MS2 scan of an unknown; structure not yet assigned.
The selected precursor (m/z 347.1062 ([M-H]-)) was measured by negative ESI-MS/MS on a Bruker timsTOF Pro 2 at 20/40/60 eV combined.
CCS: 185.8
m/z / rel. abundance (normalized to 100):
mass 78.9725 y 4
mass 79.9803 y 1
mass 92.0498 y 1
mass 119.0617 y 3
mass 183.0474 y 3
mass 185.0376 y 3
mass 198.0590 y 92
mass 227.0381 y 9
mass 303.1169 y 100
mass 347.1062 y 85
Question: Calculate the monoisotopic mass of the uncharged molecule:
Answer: 348.1144
Question: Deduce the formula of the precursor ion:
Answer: C17H19N2O4S-
Question: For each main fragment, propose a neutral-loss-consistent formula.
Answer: 303.1169 C16H19N2O2S-; 227.0381 C10H11O4S-; 198.0590 C9H12NO2S-; 183.0474 C9H11O2S-; 78.9725 HNO2S-
Question: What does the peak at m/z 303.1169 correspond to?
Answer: C16H19N2O2S-
Question: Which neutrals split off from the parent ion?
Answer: CO2 (carbon dioxide) to 303.1169
Question: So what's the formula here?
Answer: C17H20N2O4S
Question: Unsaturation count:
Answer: 9
Question: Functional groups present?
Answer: carboxylic acid, sulfonamide, benzene ring, pyridine
Question: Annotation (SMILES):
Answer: Cc1ccnc(CNS(=O)(=O)c2cc(C(=O)O)ccc2C(C)C)c1
Question: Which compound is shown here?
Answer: 3-{[(4-methylpyridin-2-yl)methyl]sulfamoyl}-4-(propan-2-yl)benzoic acid
